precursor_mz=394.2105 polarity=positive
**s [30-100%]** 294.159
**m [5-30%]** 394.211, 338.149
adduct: [M+Na]+
formula: C21H29N3O3
fragments: 338.149 C17H21N3NaO3+; 294.159 C16H21N3NaO+
neutral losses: C4H8 (butene) to 338.149, C5H8O2 (a Boc group, as isobutene + CO2) to 294.159
groups: amide; carbamate; benzene ring; indole; piperazine
smiles: CCCn1cc(C(=O)N2CCN(C(=O)OC(C)(C)C)CC2)c2ccccc21
instrument: Bruker timsTOF Pro 2
collision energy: 20/40/60 eV combined
ccs: 195.1
